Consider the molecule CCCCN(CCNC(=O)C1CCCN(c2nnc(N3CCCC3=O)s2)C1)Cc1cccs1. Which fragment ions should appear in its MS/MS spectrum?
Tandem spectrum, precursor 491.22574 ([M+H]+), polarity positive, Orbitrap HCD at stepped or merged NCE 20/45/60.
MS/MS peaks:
strong (>30%): 97.01056 491.22509 279.09154
medium (5-30%): 322.13304 251.09667 277.07593
weak (<5%): 138.09138 393.20683 53.03855 136.07564
